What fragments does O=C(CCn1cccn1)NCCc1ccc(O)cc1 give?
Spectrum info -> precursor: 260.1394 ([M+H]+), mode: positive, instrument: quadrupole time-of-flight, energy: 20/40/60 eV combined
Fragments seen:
69.0455 <0.065>
77.0393 <0.270>
91.0550 <0.158>
93.0705 <0.118>
103.0547 <0.208>
121.0652 <1.000>
123.0557 <0.468>
192.1021 <0.485>
